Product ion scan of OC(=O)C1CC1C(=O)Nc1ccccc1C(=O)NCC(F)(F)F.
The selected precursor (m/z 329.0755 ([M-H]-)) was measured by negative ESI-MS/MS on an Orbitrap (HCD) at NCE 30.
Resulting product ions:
67.0189 3
111.0090 11
145.0412 10
157.0411 10
160.0773 6
172.0774 7
177.0474 100
186.0567 8
197.0538 38
207.0571 2
217.0602 34
225.0679 31
227.0636 19
245.0743 4
247.0697 4
251.0473 12
265.0805 5
291.0602 26
311.0664 4
329.0774 14
